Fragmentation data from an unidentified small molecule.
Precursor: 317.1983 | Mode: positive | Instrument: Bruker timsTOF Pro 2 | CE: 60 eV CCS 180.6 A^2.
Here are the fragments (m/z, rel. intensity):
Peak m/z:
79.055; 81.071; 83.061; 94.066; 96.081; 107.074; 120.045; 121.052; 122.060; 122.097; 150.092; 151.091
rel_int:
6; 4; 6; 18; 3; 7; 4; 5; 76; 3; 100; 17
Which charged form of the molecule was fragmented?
[M+H]+
What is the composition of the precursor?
C17H25N4O2+
MS2 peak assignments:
150.092 C9H12NO+, 122.060 C7H8NO+, 120.045 C7H6NO+, 107.074 C7H9N+, 96.081 C6H10N+, 94.066 C6H8N+, 83.061 C4H7N2+, 79.055 C6H7+
Identify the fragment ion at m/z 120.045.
C7H6NO+
Which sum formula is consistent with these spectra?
C17H24N4O2
Determine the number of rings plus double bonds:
8
What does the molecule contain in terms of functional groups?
amide; pyrazole
Annotation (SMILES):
CCn1c(C)cc(C(=O)NC2CCOC2c2ccnn2C)c1C
